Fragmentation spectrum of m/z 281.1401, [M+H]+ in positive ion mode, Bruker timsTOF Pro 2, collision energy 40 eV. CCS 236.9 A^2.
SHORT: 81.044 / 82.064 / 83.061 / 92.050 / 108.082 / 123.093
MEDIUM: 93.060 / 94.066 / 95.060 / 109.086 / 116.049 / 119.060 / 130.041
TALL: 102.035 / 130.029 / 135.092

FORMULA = C16H16N4O
SMILES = Cn1cc(C2CCCN2C(=O)c2cccc(C#N)c2)cn1
